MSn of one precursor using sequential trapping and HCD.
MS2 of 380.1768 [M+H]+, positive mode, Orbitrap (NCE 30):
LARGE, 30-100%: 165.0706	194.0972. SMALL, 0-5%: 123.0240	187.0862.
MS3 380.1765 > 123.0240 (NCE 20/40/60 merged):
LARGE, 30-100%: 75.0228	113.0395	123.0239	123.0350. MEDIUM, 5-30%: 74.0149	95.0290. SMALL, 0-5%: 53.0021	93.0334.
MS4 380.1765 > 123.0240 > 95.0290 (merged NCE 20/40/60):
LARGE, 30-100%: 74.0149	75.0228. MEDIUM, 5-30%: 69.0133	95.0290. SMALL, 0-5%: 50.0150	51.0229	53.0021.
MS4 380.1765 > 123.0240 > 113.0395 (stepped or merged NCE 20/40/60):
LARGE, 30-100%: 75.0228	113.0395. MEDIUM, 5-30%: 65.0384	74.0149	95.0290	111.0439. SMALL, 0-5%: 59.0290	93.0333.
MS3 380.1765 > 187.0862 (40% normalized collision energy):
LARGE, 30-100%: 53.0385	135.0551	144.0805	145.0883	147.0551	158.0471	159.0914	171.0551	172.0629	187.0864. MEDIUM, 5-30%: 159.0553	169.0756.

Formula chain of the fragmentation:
C22H23FN3O2+ -(C15H19N3O)-> C7H4FO+ -(CO)-> C6H4F+
C22H23FN3O2+ -(C11H12FNO)-> C11H11N2O+
Q: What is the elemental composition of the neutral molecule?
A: C22H22FN3O2
Q: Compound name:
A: droperidol
Q: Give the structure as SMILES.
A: O=C(CCCN1CC=C(n2c(=O)[nH]c3ccccc32)CC1)c1ccc(F)cc1
